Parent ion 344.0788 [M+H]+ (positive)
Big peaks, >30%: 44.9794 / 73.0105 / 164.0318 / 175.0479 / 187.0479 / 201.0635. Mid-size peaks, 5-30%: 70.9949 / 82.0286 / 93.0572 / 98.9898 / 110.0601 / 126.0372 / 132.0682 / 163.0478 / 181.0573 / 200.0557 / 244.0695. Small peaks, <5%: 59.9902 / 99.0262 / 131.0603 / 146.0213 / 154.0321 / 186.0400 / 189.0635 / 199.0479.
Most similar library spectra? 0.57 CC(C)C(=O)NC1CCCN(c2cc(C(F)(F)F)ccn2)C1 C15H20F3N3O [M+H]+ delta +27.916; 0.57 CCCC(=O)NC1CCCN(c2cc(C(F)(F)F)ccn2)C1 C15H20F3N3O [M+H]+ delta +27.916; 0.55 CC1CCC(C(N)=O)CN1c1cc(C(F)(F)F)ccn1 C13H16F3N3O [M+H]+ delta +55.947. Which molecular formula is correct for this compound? C13H12F3N5OS. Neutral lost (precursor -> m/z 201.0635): C4H5N3OS. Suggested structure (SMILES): c1c(C(F)(F)F)ccnc1N1CC(NC(=O)c2snnc2C)C1. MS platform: Orbitrap ID-X. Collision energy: 60% (normalized).
